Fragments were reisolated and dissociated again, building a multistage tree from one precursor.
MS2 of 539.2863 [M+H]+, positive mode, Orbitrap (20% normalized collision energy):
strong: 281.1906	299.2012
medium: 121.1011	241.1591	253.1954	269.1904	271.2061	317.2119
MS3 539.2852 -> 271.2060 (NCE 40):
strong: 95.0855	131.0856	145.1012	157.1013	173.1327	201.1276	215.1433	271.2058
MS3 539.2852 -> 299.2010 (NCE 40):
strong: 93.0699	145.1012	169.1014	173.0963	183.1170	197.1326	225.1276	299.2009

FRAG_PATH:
C28H43O10+ -(C9H16O9)-> C19H27O+
C28H43O10+ -(C8H16O8)-> C20H27O2+
Proposed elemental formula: C28H42O10
Which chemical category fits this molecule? Terpene glycosides
Propose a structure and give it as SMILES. CC(=O)OC12CC(C)C(O)C1C=C(COC1OC(CO)C(O)C(O)C1O)CCC1C(C=C(C)C2=O)C1(C)C
